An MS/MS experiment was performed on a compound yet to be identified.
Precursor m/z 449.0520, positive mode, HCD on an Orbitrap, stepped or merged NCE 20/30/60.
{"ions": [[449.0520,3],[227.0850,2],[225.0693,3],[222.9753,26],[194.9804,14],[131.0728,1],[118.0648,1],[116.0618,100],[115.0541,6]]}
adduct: [M+H]+
formula: C20H21BrN2O3S
smiles: CS(=O)(=O)N1CCN(C(=O)C2(c3cccc(Br)c3)CC2)Cc2ccccc21
